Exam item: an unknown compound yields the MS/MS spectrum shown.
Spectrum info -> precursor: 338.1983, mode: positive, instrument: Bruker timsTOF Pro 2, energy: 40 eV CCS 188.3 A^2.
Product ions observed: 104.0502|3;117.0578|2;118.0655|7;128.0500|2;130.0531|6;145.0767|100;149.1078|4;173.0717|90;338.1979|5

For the [M+H]+ case the neutral comes to 338.1983 - 1.0073 = 337.1910 Da.
Accurate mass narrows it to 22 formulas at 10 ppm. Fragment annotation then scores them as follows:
C16H24FN5O2 -1.1 ppm, 100%
C19H23N5O +2.3 ppm, 100%
C17H28N3O2P -2.6 ppm, 100%
Rather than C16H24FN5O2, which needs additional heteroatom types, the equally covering C19H23N5O is selected (+2.3 ppm, RDBE 11).
Fragment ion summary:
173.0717 C10H9N2O+, loss of C9H15N3
149.1078 C9H13N2+, loss of C10H11N3O
145.0767 C9H9N2+, loss of C10H15N3O
130.0531 C8H6N2+, loss of C11H18N3O
118.0655 C8H8N+, loss of C11H16N4O
Q: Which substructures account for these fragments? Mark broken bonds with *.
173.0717 *C(=O)c1cc(C#N)cc(N(C)C)c1
149.1078 *CCC(CC*)Cc1ncc[nH]1
145.0767 *c1cc(C#N)cc(N(C)C)c1
118.0655 *c1cc(*)cc(N(C)C)c1
Answer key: 3-(dimethylamino)-5-{4-[(1H-imidazol-2-yl)methyl]piperidine-1-carbonyl}benzonitrile (C19H23N5O); SMILES CN(C)c1cc(C#N)cc(C(=O)N2CCC(Cc3ncc[nH]3)CC2)c1
